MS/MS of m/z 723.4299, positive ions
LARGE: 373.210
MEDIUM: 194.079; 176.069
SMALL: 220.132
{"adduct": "[2M+Na]+", "formula": "C19H30N2O4", "smiles": "O=C(O)C1CC(C2CCCCC2)CN1C(=O)CN1CCCCCC1=O", "instrument": "Bruker timsTOF Pro 2", "collision_energy": "60 eV", "ccs": "273.1"}
